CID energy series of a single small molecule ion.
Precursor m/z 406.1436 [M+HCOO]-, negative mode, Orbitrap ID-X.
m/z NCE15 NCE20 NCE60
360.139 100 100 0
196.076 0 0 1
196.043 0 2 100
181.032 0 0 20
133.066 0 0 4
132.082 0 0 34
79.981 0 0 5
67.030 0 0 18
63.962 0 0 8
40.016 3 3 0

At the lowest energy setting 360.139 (C18H22N3O3S-) is the base peak; at the highest, 196.043 (C9H10NO2S-) is.
- Major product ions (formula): 360.139 C18H22N3O3S-; 196.043 C9H10NO2S-; 181.032 C9H9O2S-; 132.082 C9H10N-; 67.030 C3H3N2-
- Top-ranked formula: C18H23N3O3S
- Molecular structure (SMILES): O=S(=O)(NC1CC(Cn2cccn2)CC1O)c1cccc(C2CC2)c1
